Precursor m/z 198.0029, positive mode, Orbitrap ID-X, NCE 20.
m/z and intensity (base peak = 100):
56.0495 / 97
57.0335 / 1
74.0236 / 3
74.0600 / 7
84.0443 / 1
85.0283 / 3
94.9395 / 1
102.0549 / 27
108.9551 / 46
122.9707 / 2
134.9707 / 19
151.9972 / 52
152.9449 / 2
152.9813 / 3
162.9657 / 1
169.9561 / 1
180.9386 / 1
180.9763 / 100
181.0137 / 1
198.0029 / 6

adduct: [M+H]+
neutral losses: H3N (ammonia) to 180.9763, CH2O2 (formic acid (or H2O + CO)) to 151.9972
formula: C5H11NO2Se
smiles: C[Se]CCC(N)C(=O)O
name: L-selenomethionine
reported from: Homo sapiens, Allium sativum
